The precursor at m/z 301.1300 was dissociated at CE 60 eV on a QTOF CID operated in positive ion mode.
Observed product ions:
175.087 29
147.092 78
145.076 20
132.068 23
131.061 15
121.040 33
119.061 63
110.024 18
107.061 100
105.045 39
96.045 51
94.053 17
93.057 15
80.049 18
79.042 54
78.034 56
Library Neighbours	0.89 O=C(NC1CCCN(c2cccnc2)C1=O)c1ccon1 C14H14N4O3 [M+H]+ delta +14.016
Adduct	[M+H]+
Formula	C15H16N4O3
Fragments	147.092 C9H11N2+; 119.061 C7H7N2+; 107.061 C6H7N2+; 79.042 C5H5N+; 78.034 C5H4N+
Smiles	Cc1cc(C(=O)NC2CCCN(c3cccnc3)C2=O)no1
Name	5-methyl-N-[2-oxo-1-(pyridin-3-yl)piperidin-3-yl]-1,2-oxazole-3-carboxamide
